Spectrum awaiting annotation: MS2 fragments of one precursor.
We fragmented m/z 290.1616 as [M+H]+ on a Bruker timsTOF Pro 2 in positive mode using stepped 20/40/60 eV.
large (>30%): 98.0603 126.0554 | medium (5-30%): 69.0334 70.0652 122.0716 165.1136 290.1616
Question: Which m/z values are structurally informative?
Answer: 70.0652 = pyrrolinium (proline/pyrrolidine immonium)
Question: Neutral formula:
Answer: C14H19N5O2
Question: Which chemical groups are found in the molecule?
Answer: amide, lactam, aniline nitrogen, piperazine, pyrimidine
Question: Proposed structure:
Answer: O=C(CN1CCCC1=O)N1CCN(c2ncccn2)CC1
